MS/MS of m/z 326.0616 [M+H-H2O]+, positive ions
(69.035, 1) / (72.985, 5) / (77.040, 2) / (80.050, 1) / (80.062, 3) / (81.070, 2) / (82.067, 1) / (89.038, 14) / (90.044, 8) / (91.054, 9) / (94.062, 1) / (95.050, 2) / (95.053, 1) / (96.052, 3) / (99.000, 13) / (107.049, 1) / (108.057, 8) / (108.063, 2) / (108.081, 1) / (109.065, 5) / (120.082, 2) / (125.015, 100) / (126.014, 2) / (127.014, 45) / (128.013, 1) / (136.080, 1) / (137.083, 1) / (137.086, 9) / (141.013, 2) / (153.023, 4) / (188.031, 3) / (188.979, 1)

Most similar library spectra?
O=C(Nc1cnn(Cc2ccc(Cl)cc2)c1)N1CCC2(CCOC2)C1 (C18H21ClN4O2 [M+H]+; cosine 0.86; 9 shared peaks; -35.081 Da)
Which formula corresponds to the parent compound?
C15H18ClNO4S
What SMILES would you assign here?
Cc1cccc(Cl)c1S(=O)(=O)N1CCC2(CC1)CC2C(=O)O
MS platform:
Bruker timsTOF Pro 2
Collision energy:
40 eV
CCS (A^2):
164.4
